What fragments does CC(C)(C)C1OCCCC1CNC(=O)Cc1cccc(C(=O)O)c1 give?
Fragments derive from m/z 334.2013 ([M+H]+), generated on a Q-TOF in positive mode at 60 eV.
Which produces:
**Big peaks [over 30%]** 135.045
**Mid-size peaks [5 to 30%]** 77.039 79.055 81.071 89.039 91.055 95.086 106.066 107.050 116.050 117.034 162.056
CCS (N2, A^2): 180.8
